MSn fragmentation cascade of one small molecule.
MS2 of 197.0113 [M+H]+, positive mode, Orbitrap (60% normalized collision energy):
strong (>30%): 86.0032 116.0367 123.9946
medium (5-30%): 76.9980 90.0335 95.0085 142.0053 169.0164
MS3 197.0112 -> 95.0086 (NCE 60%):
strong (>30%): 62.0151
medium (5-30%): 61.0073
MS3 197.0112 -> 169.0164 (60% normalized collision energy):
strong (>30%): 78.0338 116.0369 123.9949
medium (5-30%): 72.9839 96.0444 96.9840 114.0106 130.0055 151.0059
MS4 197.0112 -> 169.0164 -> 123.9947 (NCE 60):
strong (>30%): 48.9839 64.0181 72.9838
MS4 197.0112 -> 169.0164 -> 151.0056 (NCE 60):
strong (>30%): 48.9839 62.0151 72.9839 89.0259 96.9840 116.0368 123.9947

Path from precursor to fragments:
C8H6ClN2O2+ -(CO)-> C7H6ClN2O+ -(CH3NO)-> C6H3ClN+
C8H6ClN2O2+ -(CO)-> C7H6ClN2O+ -(H2O)-> C7H4ClN2+
Candidate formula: C8H5ClN2O2
Structure, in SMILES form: O=C(O)c1cc2c(Cl)cccn2n1
